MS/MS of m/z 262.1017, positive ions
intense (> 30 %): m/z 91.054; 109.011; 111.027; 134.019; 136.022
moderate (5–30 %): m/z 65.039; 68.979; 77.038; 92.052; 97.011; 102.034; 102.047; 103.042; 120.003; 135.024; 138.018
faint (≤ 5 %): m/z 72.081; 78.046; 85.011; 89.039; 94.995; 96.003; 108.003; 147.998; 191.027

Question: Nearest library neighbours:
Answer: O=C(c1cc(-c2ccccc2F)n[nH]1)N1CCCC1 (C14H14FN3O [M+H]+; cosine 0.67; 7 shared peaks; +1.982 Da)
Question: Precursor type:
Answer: [M+H]+
Question: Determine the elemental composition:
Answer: C13H15N3OS
Question: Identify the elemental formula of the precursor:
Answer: C13H16N3OS+
Question: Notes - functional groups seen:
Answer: amide, pyrrolidine, thiophene, pyrazole
Question: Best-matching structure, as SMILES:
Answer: Cc1ccc(-c2cc(C(=O)N3CCCC3)n[nH]2)s1
Question: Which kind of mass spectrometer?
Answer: Bruker timsTOF Pro 2
Question: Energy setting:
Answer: 60 eV
Question: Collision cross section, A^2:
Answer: 159.0
